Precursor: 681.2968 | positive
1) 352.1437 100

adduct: [2M+Na]+
neutral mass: 329.1540
formula: C18H20FN3O2
fragments: 352.1437 C18H20FN3NaO2+
instrument: Bruker timsTOF Pro 2
collision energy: stepped 20/40/60 eV
ccs: 264.0
